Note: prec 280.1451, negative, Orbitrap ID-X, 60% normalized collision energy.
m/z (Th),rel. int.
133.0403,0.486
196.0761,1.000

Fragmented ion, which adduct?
[M-H]-
Candidate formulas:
C9H23N5O3S (+0.8 ppm), C17H19N3O (-1.6 ppm), C9H21ClFN7 (-2.6 ppm), C10H16FN9 (+3.9 ppm); 6 CHNOPSFCl formulas within 5 ppm
What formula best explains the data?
C17H19N3O
SMILES:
c1ccc(N(CC2=NCCN2)c2ccc(C)cc2)cc1O
Which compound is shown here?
phentolamine
